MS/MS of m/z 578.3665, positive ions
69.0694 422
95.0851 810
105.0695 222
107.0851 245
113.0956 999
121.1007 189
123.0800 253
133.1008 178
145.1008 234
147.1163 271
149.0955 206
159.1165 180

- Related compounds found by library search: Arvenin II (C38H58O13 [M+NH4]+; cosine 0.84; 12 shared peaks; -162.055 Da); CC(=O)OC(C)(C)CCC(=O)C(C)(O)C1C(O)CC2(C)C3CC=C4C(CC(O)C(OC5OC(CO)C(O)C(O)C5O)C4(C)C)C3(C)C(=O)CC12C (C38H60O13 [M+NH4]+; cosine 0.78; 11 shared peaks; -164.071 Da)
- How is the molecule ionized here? [M+NH4]+
- Which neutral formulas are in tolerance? C27H52Cl2F2N2O3 (+0.7 ppm), C25H48ClF3N4O4 (+1.9 ppm), C32H48O8 (-4.0 ppm), C33H50Cl2N2O (+4.7 ppm); 111 CHNOPSFCl formulas within 5 ppm
- Write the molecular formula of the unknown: C32H48O8
- Which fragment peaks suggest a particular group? 69.0694 = prenyl cation
- Class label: Lipids and lipid-like molecules > Steroids and steroid derivatives
- Biosynthetic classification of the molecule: Terpenoids; Triterpenoids
- 2D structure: CC(C)(CCC(=O)C(C)(O)C1C(O)CC2(C)C3CC=C4C(CC(O)C(=O)C4(C)C)C3(C)C(=O)CC12C)OC(C)=O
- What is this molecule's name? Dihydrocucurbitacin b
- Taxonomic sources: Bryonia alba, Wilbrandia ebracteata and others
- Instrument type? Orbitrap ID-X
- Collision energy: NCE 60%
